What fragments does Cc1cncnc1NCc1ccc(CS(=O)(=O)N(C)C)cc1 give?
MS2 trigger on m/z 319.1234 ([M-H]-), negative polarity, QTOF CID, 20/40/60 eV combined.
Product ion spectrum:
<mz>63.9619 64.9707 106.0406 108.0126 210.1032 319.1236</mz>
<intensity>0.15 0.07 0.03 1.00 0.49 0.39</intensity>
